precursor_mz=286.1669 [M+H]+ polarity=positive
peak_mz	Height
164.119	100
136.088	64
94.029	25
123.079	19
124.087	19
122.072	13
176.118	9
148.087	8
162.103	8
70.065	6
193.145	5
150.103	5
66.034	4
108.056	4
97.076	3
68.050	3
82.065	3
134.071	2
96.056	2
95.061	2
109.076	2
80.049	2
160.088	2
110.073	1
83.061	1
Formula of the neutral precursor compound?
C15H19N5O
Give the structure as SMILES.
O=C(c1ccc[nH]1)N1CCCC(c2nnc3n2CCC3)C1
Instrument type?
Bruker timsTOF Pro 2
Energy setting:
60 eV
Collision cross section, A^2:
165.8
